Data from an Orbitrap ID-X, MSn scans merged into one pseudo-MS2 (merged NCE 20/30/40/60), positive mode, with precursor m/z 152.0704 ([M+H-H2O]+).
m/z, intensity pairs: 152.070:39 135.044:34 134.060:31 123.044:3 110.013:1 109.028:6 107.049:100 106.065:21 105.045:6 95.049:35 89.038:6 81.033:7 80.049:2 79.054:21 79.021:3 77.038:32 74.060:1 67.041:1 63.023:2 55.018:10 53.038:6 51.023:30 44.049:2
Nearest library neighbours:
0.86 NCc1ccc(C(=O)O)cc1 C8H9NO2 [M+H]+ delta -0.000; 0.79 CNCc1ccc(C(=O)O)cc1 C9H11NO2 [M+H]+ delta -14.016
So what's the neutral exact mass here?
169.0739
Formula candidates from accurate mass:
C6H13F2NS (+0.1 ppm), C8H11NO3 (-1.2 ppm)
What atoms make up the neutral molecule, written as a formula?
C8H11NO3
Label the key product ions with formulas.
135.044 C8H7O2+; 134.060 C8H8NO+; 107.049 C7H7O+; 95.049 C6H7O+; 77.038 C6H5+
Chemical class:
Benzenediols
Natural-product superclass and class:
Alkaloids / Tyrosine alkaloids / Phenylethylamines
Known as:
norepinephrine
In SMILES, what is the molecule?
NCC(O)c1ccc(O)c(O)c1
Producer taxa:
Vicia faba, Portulaca oleracea and 2 more
